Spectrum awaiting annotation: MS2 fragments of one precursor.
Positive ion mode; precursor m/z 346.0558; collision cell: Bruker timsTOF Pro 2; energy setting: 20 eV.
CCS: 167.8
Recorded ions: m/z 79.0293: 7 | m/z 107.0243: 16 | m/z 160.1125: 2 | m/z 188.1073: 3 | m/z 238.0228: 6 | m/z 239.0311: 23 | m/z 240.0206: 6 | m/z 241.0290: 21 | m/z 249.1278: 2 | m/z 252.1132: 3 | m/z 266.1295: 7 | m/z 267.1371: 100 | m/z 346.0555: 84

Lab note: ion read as [M+H]+, so M = 346.0558 - 1.0073 = 345.0485 Da.
The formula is C16H16BrN3O (+2.5 ppm, RDBE 10).
Product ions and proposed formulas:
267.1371 C16H17N3O+, loss of a bromine radical (Br)
266.1295 C16H16N3O+, loss of hydrogen bromide (BrH)
252.1132 C15H14N3O+, loss of CH3Br
239.0311 C11H14BrN+, loss of C5H3N2O
238.0228 C11H13BrN+, loss of C5H4N2O
188.1073 C12H14NO+, loss of C4H3BrN2
107.0243 C5H3N2O+, loss of C11H14BrN
79.0293 C4H3N2+, loss of C12H14BrNO
Give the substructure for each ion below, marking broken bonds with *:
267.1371 *c1cc(CC)c2c(c1)CCCN2C(=O)c1cnccn1
266.1295 *c1cc(CC)c2c(c1)CCCN2C(=O)c1cnccn1
252.1132 *Cc1cc(*)cc2c1N(C(=O)c1cnccn1)CCC2
239.0311 *N1CCCc2cc(Br)cc(CC)c21
Verdict: CCc1cc(Br)cc2c1N(C(=O)c1cnccn1)CCC2 (formula C16H16BrN3O).
